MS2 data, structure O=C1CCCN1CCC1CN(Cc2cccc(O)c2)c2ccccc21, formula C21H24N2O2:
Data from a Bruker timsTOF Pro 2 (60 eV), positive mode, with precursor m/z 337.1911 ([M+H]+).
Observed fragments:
x=70.0660 y=12 C4H8N+, x=77.0393 y=50 C6H5+, x=79.0548 y=14 C6H7+, x=91.0546 y=12 C7H7+, x=98.0603 y=63 C5H8NO+, x=107.0495 y=100 C7H7O+, x=112.0762 y=6 C6H10NO+, x=115.0547 y=9 C9H7+, x=117.0577 y=39 C8H7N+, x=117.0702 y=8 C9H9+, x=118.0655 y=70 C8H8N+, x=127.0550 y=5 C10H7+, x=130.0657 y=43 C9H8N+, x=132.0812 y=56 C9H10N+, x=143.0734 y=13 C10H9N+, x=144.0812 y=84 C10H10N+
